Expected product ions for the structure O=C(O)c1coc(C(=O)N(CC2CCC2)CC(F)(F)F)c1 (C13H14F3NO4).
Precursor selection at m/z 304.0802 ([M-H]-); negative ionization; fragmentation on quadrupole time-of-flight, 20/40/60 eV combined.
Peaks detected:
**abundant [30-100%]** 220.079, 260.091
**less abundant [5-30%]** 132.009, 144.046, 152.016, 192.047
**low abundance [0-5%]** 76.019, 103.007, 110.025, 116.051, 123.013, 151.008, 172.041, 172.077, 240.085, 304.080
